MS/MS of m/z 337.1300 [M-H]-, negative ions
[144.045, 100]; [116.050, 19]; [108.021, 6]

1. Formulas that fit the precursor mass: C18H18N4O3 (-1.8 ppm), C17H23ClN2O3 (-7.2 ppm), C8H21F3N6O3S (+7.3 ppm), C10H23ClN8OS (-9.3 ppm); 56 CHNOPSFCl formulas within 10 ppm
2. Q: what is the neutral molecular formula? C18H18N4O3
3. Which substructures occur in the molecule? amide, benzene ring, pyridine, pyrazole
4. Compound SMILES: O=C(Nc1cnn(CC2CCCO2)c1)c1cc(O)nc2ccccc12
5. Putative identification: 2-hydroxy-N-{1-[(oxolan-2-yl)methyl]-1H-pyrazol-4-yl}quinoline-4-carboxamide
6. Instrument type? Bruker timsTOF Pro 2
7. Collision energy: 40 eV
8. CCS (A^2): 187.8
